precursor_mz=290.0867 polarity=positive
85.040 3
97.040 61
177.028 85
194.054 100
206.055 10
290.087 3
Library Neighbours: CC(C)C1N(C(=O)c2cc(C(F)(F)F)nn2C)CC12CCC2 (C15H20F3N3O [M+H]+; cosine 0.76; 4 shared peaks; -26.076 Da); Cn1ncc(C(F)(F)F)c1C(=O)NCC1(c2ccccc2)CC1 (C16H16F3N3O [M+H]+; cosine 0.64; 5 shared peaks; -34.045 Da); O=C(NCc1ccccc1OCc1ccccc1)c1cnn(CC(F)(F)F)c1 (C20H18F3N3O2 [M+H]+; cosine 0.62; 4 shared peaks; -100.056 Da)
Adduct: [M+H]+
Formula: C10H10F3N5O2
Fragments: 206.055 C7H7F3N3O+, 194.054 C6H7F3N3O+, 177.028 C6H4F3N2O+, 85.040 C3H5N2O+
Smiles: O=C(NCc1c[nH]c(=O)[nH]1)c1ccn(CC(F)(F)F)n1
Instrument: Bruker timsTOF Pro 2
Collision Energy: 20 eV
Ccs: 166.9
